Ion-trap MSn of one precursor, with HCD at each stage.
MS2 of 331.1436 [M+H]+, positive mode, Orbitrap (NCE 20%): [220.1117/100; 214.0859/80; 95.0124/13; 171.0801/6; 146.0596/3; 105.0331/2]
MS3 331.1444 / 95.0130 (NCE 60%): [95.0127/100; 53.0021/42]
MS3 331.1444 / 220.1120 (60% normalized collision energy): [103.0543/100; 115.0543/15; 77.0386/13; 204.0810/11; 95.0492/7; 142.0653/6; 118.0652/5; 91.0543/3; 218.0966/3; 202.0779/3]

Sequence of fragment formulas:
C21H19N2O2+, minus C16H16N2 gives C5H3O2+
C21H19N2O2+, minus C5H5NO2 gives C16H14N+
Formula	C21H18N2O2
Smiles	O=C(NCC(c1ccccc1)c1c[nH]c2ccccc12)c1ccco1
